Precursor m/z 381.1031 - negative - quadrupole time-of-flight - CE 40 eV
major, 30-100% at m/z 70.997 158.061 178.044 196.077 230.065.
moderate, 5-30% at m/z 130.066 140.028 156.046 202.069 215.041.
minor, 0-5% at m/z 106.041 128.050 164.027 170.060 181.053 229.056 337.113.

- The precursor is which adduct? [M-H]-
- Monoisotopic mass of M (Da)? 382.1100
- Which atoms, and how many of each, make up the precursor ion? C19H17N4O3S-
- Write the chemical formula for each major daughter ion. 215.041 C10H7N4S-; 178.044 C8H8N3S-; 158.061 C10H8NO-; 156.046 C10H6NO-; 130.066 C9H8N-
- Calculated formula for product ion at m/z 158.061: C10H8NO-
- Which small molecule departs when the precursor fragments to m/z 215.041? C9H10O3
- Anyone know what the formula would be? C19H18N4O3S
- Sum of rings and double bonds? 13
- Detected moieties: carboxylic acid, amide, benzene ring, pyrazole, thiazole
- SMILES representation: Cc1nc(-c2cnn(C)c2)sc1C(=O)N1Cc2ccccc2CC1C(=O)O
